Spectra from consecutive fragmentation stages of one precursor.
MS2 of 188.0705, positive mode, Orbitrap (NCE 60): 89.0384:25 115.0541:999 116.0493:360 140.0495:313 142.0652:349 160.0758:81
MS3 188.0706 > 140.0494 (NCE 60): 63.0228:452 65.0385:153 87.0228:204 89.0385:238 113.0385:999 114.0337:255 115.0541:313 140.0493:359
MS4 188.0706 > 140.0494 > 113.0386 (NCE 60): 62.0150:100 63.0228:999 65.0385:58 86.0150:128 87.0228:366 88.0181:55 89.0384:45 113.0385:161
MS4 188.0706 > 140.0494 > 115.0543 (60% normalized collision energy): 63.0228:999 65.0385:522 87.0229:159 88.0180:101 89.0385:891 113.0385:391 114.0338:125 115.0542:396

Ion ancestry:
C11H10NO2+ -(CH4O2)-> C10H6N+ -(CHN)-> C9H5+
{"adduct": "[M+H]+", "formula": "C11H9NO2", "smiles": "Cc1cc(C(=O)O)nc2ccccc12"}
